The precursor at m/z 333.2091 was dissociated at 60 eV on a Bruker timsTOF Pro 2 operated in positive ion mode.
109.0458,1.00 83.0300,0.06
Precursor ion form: [M+H]+
What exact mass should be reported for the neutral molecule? 332.2012
Which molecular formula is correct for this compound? C18H25FN4O
Which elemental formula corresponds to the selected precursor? C18H26FN4O+
Fragment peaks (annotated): 109.0458 C7H6F+
Please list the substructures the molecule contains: alcohol; tertiary amine; benzene ring; piperazine; pyrazole; aryl fluoride
Molecular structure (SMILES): CC1CN(Cc2cnn(Cc3ccc(F)cc3)c2)CCN1CCO
